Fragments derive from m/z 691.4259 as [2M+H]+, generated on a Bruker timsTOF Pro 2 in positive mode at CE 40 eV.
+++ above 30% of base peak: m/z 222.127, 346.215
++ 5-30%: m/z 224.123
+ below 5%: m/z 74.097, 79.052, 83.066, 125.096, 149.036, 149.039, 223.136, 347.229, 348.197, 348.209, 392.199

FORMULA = C16H31N3O3S
GROUPS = amide, sulfonamide, piperazine
SMILES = CCN(CC)S(=O)(=O)N1CCN(C(=O)CCC2CCCC2)CC1
NAME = 4-(3-cyclopentylpropanoyl)-N,N-diethylpiperazine-1-sulfonamide
